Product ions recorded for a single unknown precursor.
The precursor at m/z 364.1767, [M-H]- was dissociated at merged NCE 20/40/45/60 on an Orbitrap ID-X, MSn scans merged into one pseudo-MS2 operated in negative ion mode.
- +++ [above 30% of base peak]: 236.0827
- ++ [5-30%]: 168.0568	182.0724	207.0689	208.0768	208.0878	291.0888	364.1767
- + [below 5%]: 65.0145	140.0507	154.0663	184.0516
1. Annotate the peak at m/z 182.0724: C11H8N3-
2. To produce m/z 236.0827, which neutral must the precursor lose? C6H12N2O
3. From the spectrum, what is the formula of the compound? C20H23N5O2
4. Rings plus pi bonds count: 12
5. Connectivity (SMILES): CCN(CC)C(=O)N1CCc2nc3cc(-c4ccccc4)[nH]n3c(=O)c2C1
